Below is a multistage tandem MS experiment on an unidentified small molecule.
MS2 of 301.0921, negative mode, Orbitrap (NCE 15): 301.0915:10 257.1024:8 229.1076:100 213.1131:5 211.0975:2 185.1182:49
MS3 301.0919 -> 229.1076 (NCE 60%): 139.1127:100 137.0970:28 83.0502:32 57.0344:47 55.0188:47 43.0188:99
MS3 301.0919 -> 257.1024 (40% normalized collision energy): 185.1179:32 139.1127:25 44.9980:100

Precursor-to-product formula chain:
C13H17O8- -(C2O3)-> C11H17O5-
C13H17O8- -(CO2)-> C12H17O6-
Adduct	[M-H]-
Formula	C13H18O8
Class	Tetracarboxylic acids and derivatives
Smiles	C=C(C(=O)O)C(CCCCCCOC(=O)C(=O)O)C(=O)O
